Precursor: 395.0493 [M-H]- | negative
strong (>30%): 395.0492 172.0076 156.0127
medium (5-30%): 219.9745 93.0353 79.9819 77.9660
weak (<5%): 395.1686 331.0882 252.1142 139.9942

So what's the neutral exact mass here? 396.0562
What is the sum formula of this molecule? C15H16N4O5S2
Equivalents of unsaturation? 10
Anyone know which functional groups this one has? sulfonamide, benzene ring, furan, pyrazole
Compound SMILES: Cc1ccc(-c2n[nH]c(NS(=O)(=O)c3ccc(S(N)(=O)=O)cc3)c2C)o1
MS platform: Bruker timsTOF Pro 2
Energy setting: 20/40/60 eV combined
Collision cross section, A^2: 192.1
